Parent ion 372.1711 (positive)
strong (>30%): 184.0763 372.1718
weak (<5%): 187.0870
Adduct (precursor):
[M+H]+
Identify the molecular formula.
C23H21N3O2
What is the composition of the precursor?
C23H22N3O2+
Which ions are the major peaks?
184.0763 C12H10NO+
Proposed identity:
1'-{4-[(1H-pyrrol-1-yl)methyl]benzoyl}-1,2-dihydrospiro[indole-3,3'-pyrrolidin]-2-one
Report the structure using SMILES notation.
O=C(c1ccc(Cn2cccc2)cc1)N1CCC2(C1)C(=O)Nc1ccccc12
Which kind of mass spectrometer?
Bruker timsTOF Pro 2
Energy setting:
20 eV
CCS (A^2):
196.2
